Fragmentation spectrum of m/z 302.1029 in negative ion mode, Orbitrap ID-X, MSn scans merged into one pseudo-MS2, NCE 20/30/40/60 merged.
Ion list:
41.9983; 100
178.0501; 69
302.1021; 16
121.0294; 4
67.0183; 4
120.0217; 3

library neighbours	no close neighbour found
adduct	[M-H]-
formula	C16H17NO5
fragments	178.0501 C9H8NO3-; 121.0294 C7H5O2-; 67.0183 C4H3O-; 41.9983 CNO-
smiles	COC(=O)c1ccc(C(=O)NCCC(O)c2ccco2)cc1
